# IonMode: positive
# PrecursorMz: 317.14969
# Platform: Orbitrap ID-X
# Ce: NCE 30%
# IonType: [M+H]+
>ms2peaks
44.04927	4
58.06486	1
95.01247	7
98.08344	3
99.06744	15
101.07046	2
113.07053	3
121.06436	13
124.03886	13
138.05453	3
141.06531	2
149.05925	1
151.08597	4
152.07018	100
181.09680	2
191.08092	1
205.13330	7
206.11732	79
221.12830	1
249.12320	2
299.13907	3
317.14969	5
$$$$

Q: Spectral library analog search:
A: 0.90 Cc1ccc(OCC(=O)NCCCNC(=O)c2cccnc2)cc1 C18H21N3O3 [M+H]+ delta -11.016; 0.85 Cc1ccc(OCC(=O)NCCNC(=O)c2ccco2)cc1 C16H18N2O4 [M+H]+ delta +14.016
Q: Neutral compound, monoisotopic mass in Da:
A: 316.1423
Q: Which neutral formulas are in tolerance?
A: C17H20N2O4 (+0.3 ppm), C9H22ClFN6O3 (-0.6 ppm), C12H21ClN6O2 (+3.0 ppm); 23 CHNOPSFCl formulas within 5 ppm
Q: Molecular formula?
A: C17H20N2O4
Q: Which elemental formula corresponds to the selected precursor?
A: C17H21N2O4+
Q: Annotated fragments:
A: 206.11732 C12H16NO2+; 205.13330 C12H17N2O+; 152.07018 C8H10NO2+; 124.03886 C6H6NO2+; 121.06436 C8H9O+; 99.06744 C5H9NO+; 95.01247 C5H3O2+; 44.04927 C2H6N+
Q: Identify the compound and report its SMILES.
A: Cc1ccccc1OCC(=O)NCCCNC(=O)c1ccco1
Q: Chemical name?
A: N-(3-{[2-(2-methylphenoxy)acetyl]amino}propyl)-2-furamide
